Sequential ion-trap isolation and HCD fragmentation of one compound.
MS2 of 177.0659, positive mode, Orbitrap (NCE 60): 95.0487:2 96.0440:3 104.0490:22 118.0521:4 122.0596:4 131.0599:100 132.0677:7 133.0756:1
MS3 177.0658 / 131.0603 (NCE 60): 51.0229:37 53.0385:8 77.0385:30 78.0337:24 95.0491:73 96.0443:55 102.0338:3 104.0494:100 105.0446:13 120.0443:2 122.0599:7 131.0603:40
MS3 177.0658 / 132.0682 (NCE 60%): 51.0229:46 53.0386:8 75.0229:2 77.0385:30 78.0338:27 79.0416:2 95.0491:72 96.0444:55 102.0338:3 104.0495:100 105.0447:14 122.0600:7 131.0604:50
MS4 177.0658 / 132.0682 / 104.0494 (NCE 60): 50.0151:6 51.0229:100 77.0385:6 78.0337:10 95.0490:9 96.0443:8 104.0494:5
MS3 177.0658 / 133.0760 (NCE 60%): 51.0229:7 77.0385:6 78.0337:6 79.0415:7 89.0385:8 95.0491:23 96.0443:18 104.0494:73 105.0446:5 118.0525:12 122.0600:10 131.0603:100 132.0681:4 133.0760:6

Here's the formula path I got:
C9H9N2O2+, minus CH2O2 gives C8H7N2+
C9H9N2O2+, minus CHO2 gives C8H8N2+, minus CH2N gives C7H6N+
C9H9N2O2+, minus CO2 gives C8H9N2+
Q: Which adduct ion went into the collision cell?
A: [M+H]+
Q: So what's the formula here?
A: C9H8N2O2
Q: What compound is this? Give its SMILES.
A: O=C(O)Cc1c[nH]c2ncccc12
